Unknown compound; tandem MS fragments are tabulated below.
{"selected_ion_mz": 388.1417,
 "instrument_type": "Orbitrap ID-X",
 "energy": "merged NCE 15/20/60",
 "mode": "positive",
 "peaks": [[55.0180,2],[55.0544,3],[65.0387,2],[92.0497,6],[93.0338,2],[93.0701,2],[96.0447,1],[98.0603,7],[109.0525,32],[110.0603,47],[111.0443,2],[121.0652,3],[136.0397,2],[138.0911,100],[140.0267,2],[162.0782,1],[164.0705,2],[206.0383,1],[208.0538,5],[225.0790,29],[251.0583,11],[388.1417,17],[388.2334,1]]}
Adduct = [M+H]+
Neutral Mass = 387.1350
Precursor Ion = C20H23ClN3O3+
Formula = C20H22ClN3O3
Groups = lactam, urea, benzene ring, aryl chloride
Smiles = CCOc1ccccc1NC(=O)NCC1CC(=O)N(c2ccc(Cl)cc2)C1
